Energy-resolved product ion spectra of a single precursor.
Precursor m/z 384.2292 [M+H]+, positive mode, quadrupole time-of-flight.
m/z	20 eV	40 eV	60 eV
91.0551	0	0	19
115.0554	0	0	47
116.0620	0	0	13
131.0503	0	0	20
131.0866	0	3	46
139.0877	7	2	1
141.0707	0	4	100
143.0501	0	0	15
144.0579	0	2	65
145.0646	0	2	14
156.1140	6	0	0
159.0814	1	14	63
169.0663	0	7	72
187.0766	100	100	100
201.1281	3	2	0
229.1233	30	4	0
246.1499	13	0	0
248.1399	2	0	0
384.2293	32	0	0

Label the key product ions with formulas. 246.1499 C15H20NO2+; 229.1233 C15H17O2+; 187.0766 C12H11O2+; 169.0663 C12H9O+; 159.0814 C11H11O+; 144.0579 C8H6N3+; 143.0501 C10H7O+; 141.0707 C11H9+. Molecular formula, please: C22H29N3O3. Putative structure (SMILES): CC(C)c1ccc2c(c1)C1(CCO2)CC1C(=O)NCCc1nc(C(C)C)no1.
